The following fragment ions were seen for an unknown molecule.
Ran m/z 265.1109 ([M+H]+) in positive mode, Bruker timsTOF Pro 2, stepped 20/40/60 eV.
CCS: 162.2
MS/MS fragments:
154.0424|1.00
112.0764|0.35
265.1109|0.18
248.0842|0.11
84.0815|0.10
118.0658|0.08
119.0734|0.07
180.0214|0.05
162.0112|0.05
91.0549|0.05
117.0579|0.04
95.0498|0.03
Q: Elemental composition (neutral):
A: C14H17ClN2O
Q: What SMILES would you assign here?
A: C1CCC(C(=O)N2CCc3c(Cl)cccc32)C1N
Q: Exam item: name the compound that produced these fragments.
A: 2-(4-chloro-2,3-dihydro-1H-indole-1-carbonyl)cyclopentan-1-amine
